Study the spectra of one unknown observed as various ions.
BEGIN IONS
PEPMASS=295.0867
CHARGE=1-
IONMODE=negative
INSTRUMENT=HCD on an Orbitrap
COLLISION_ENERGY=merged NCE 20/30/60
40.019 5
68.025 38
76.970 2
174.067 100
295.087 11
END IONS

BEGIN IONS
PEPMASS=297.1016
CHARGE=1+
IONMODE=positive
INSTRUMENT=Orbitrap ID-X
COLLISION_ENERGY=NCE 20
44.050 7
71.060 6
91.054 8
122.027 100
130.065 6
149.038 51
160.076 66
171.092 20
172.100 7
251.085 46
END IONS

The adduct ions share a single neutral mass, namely 296.0940 from 295.0867 as [M-H]-, 296.0943 from 297.1016 as [M+H]+.
Q: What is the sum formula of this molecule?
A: C12H16N4O3S
Q: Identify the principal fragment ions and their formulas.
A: from the [M+H]+ precursor, 171.092 C11H11N2+, 122.027 C3H8NO2S+, 91.054 C7H7+, 44.050 C2H6N+
Q: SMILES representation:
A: CS(=O)(=O)NCCn1cc(C(O)c2ccccc2)nn1
